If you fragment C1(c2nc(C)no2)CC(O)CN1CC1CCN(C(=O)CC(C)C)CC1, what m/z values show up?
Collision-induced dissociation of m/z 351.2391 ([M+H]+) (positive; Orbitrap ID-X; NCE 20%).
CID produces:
98.0965 25 C6H12N+
165.1388 191 C10H17N2+
249.1964 999 C15H25N2O+
267.2070 285 C15H27N2O2+
